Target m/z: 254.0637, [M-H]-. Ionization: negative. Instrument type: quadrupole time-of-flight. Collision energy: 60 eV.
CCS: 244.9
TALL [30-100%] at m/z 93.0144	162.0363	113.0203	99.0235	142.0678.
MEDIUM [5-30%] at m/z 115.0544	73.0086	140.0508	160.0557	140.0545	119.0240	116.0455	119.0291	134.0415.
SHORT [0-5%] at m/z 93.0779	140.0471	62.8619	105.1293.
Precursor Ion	C12H10F2NO3-
Fragments	162.0363 C9H5FNO-; 160.0557 C10H7FN-; 134.0415 C8H5FN-; 113.0203 C6H3F2-; 93.0144 C6H2F-; 73.0086 C6H-
Formula	C12H11F2NO3
Rdbe	7
Smiles	O=C(O)C1CCCN1C(=O)c1cccc(F)c1F
